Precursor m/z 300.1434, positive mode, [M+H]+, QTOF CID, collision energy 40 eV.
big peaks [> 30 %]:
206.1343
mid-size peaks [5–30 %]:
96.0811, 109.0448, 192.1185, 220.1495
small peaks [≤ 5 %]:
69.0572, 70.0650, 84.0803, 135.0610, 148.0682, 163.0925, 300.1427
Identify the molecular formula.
C15H22FNO2S
Report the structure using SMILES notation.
CS(=O)(=O)CCN1CCC(Cc2cccc(F)c2)CC1
